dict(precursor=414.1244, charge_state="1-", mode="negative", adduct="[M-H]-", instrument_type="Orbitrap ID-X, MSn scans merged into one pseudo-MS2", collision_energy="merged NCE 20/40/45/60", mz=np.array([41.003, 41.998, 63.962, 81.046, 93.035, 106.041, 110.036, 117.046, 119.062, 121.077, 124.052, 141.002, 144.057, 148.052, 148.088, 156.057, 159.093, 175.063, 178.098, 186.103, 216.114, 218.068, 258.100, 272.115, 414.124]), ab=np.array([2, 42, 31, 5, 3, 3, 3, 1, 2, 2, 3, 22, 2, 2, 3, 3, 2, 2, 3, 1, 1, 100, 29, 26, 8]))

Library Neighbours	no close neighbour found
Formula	C19H21N5O4S
Rdbe	12
Smiles	CCC(CS(=O)(=O)c1ccccc1)NC(=O)c1cnn(-c2ccc(=O)[nH]n2)c1C
